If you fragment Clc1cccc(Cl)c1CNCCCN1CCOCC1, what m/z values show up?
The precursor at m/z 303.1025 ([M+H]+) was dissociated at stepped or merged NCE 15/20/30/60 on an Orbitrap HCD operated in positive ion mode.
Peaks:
over 30% | 303.1024 [C14H21Cl2N2O+]	100.0755 [C5H10NO+]	128.1068 [C7H14NO+]	158.9762 [C7H5Cl2+]
5 to 30% | 216.0341 [C10H12Cl2N+]
up to 5% | 56.0494 [C3H6N+]	70.0649 [C4H8N+]
